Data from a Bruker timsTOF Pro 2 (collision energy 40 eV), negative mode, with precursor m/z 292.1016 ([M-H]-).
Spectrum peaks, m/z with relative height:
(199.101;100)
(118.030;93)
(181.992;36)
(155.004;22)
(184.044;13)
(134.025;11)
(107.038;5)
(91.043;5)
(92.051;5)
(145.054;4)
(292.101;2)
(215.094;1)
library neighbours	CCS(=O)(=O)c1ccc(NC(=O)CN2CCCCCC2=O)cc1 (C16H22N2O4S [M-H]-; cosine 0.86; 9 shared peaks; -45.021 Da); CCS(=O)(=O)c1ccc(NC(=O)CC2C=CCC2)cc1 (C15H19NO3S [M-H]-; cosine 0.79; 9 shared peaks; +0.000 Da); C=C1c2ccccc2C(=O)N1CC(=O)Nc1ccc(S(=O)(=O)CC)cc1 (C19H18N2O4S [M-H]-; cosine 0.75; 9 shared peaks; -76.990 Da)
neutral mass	293.1086
formula	C15H19NO3S
precursor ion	C15H18NO3S-
smiles	CCS(=O)(=O)c1ccc(NC(=O)C2CC=CCC2)cc1
